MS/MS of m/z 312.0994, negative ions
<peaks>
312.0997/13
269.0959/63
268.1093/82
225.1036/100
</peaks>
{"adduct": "[M-H]-", "formula": "C16H15N3O4", "fragments": "269.0959 C15H13N2O3-; 268.1093 C15H14N3O2-; 225.1036 C14H13N2O-", "name": "5-[(1-carbamoyl-1-phenylethyl)carbamoyl]pyridine-2-carboxylic acid", "smiles": "CC(NC(=O)c1ccc(C(=O)O)nc1)(C(N)=O)c1ccccc1", "instrument": "Bruker timsTOF Pro 2", "collision_energy": "20 eV", "ccs": "172.5"}
